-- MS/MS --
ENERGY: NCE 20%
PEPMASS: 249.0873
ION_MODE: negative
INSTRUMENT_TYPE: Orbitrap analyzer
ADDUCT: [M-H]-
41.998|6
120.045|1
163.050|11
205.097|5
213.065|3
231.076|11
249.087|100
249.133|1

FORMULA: C12H14N2O4
PRECURSOR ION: C12H13N2O4-
DIAGNOSTIC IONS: 41.998 = cyanate
SMILES: NC(=O)c1cccc(C(=O)NCCCC(=O)O)c1
